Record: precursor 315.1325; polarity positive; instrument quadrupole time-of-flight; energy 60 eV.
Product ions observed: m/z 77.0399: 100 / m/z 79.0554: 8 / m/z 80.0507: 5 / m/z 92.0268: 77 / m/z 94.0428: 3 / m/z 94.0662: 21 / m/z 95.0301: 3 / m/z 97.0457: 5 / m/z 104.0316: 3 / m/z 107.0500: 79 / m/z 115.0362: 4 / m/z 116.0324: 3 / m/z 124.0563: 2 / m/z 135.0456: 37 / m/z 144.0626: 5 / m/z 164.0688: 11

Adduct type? [M+H]+
Which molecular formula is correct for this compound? C15H17F3N2O2
Structural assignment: COc1cccc(C(=O)NCC23CNCC2(C(F)(F)F)C3)c1
